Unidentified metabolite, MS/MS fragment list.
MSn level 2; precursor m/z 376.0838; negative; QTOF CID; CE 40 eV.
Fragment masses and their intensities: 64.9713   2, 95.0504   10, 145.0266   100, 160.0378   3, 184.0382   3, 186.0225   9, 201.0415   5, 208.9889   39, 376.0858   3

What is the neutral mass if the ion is [M-H]-? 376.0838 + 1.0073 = 377.0911 Da.
formula_candidates=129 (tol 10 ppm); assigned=C16H18F3NO4S; error=+0.6 ppm; rdbe=7
Proposed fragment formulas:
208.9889 C7H4F3O2S-, loss of C9H13NO2
186.0225 C7H8NO3S-, loss of C9H9F3O
145.0266 C7H4F3-, loss of C9H13NO4S
95.0504 C6H7O-, loss of C10H10F3NO3S
Putative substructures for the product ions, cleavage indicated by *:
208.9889 *S(=O)(=O)c1ccccc1C(F)(F)F
186.0225 *C(NS(*)(=O)=O)c1ccc(CC)o1
145.0266 *c1ccccc1C(F)(F)F
95.0504 *c1ccc(CC)o1
Structure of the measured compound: N-[1-(5-ethylfuran-2-yl)-2-methoxyethyl]-2-(trifluoromethyl)benzene-1-sulfonamide, C16H18F3NO4S, CCc1ccc(C(COC)NS(=O)(=O)c2ccccc2C(F)(F)F)o1.
